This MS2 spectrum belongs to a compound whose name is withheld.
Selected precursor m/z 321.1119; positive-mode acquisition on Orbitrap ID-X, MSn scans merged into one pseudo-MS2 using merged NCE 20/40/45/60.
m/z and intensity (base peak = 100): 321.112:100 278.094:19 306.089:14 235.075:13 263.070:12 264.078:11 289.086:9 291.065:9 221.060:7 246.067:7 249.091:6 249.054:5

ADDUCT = [M+H-H2O]+
NEUTRAL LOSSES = CH3 (a methyl radical) to 306.089; CH4O (methanol) to 289.086
FORMULA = C20H18O5
GROUPS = alcohol; methoxy; benzene ring; furan
SMILES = COc1ccc2oc(C(O)c3c(C)oc4ccc(OC)cc34)cc2c1
